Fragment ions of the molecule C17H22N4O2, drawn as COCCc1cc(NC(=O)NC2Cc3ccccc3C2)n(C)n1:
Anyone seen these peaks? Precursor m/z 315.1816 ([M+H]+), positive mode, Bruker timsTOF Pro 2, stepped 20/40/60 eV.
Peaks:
m/z 80.0498, Int. 12 <C5H6N+>
m/z 83.0610, Int. 8 <C4H7N2+>
m/z 95.0612, Int. 8 <C5H7N2+>
m/z 107.0612, Int. 7 <C6H7N2+>
m/z 109.0640, Int. 14
m/z 117.0705, Int. 5 <C9H9+>
m/z 124.0878, Int. 100 <C6H10N3+>
m/z 150.0670, Int. 71 <C7H8N3O+>
m/z 156.1140, Int. 43 <C7H14N3O+>
m/z 182.0931, Int. 65 <C8H12N3O2+>
m/z 283.1554, Int. 4 <C16H19N4O+>
m/z 315.1820, Int. 51 <C17H23N4O2+>
Ion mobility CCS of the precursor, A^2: 183.3
